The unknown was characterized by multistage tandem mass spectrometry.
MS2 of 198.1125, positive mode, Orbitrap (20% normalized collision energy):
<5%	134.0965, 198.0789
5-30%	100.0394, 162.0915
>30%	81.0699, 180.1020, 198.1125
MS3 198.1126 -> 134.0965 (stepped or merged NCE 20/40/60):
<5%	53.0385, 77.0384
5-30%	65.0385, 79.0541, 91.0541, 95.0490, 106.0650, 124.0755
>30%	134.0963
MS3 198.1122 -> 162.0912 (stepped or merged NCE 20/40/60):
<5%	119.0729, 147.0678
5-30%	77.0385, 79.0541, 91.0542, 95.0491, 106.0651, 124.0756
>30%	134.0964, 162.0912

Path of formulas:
C10H16NO3+ -(CH4O3)-> C9H12N+
C10H16NO3+ -(H4O2)-> C10H12NO+
The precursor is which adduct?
[M+H]+
Which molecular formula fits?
C10H15NO3
Proposed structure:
CC(C)(C)c1cnc(CCC(=O)O)o1
